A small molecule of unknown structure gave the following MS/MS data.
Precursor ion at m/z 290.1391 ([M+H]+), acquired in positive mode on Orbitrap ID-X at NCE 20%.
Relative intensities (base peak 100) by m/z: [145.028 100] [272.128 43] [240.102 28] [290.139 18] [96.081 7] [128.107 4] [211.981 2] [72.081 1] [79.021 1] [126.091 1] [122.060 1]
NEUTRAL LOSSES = H2O (water) to 272.128
FORMULA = C16H19NO4
SMILES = COCC1(O)CCN(C(=O)c2coc3ccccc23)CC1
